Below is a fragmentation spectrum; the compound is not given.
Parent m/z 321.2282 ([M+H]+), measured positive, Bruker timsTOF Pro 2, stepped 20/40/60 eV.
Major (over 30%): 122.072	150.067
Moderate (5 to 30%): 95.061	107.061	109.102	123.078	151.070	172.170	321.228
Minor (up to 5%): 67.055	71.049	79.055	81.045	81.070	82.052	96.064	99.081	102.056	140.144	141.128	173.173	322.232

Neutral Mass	320.2212
Precursor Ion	C17H29N4O2+
Formula	C17H28N4O2
Rdbe	6
Groups	methoxy; urea; pyrimidine
Smiles	CCC1(CC)C(OC)CC1N(C)C(=O)NCc1ccnc(C)n1
Name	3-(2,2-diethyl-3-methoxycyclobutyl)-3-methyl-1-[(2-methylpyrimidin-4-yl)methyl]urea
